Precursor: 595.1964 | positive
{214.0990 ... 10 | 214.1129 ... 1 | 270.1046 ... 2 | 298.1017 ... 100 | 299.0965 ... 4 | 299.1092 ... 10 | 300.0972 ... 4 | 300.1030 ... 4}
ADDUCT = [2M+H]+
FORMULA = C16H15N3OS
PRECURSOR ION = C32H31N6O2S2+
FRAGMENTS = 298.1017 C16H16N3OS+, 214.0990 C12H12N3O+
GROUPS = lactam, tertiary amine, nitrile, benzene ring, piperazine, thiophene
SMILES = N#Cc1cccc(CN2CCNC(=O)C2c2cccs2)c1
INSTRUMENT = Bruker timsTOF Pro 2
COLLISION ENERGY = 20 eV
CCS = 224.7
